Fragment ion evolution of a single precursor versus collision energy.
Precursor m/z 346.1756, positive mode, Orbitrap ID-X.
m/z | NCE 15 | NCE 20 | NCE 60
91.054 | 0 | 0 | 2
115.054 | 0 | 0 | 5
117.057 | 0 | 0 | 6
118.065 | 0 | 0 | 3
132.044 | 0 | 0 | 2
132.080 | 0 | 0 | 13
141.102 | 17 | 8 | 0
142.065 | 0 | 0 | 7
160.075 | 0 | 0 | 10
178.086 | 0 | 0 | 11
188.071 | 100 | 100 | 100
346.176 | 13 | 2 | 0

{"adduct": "[M+H]+", "fragments": "188.071 C11H10NO2+, 178.086 C10H12NO2+, 160.075 C10H10NO+, 141.102 C7H13N2O+, 132.080 C9H10N+", "formula": "C18H23N3O4", "smiles": "CC(=O)NCC1CN(C(=O)c2ccc3c(c2)CCC(=O)N3C)CCO1"}
